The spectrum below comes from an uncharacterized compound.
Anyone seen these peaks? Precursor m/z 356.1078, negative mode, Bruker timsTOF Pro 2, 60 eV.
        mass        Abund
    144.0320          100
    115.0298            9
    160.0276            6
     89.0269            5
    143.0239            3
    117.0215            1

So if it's [M-H]-, the molecule itself is 356.1078 + 1.0073 = 357.1151 Da.
formula_candidates=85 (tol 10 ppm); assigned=C18H19N3O3S; error=+1.0 ppm; rdbe=11
Identify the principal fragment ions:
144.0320 C8H4N2O-, loss of C10H14NO2S
115.0298 C7H3N2-, loss of C11H15NO3S
89.0269 C6H3N-, loss of C12H15N2O3S
Rough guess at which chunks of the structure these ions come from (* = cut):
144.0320 *c1ccc2[nH]c(=O)cnc2c1
89.0269 *Nc1ccc(*)cc1
Best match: CCCCc1ccc(NS(=O)(=O)c2ccc3[nH]c(=O)cnc3c2)cc1 [C18H19N3O3S]
